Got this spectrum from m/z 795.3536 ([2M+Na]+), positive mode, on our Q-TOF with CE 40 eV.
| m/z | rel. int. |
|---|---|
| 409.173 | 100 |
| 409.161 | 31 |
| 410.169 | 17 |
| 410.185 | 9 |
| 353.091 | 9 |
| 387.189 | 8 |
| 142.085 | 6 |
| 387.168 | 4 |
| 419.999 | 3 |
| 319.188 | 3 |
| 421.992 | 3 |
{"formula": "C19H25F3N2O3", "fragments": "142.085 C7H12NO2+", "rdbe": "7", "smiles": "CC(CC(=O)N1CCC(N(C)CC(=O)O)CC1)c1ccccc1C(F)(F)F"}
